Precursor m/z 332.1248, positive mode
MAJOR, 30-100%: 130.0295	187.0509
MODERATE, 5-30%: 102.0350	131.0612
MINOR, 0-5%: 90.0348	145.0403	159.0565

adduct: [M+H]+
neutral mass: 331.1168
formula: C16H17N3O5
smiles: n1oc(-c2ccccc2C(=O)N2CCOC(CC(=O)O)C2)nc1C
name: 2-{4-[2-(3-methyl-1,2,4-oxadiazol-5-yl)benzoyl]morpholin-2-yl}acetic acid
instrument: Bruker timsTOF Pro 2
collision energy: 40 eV
ccs: 171.8
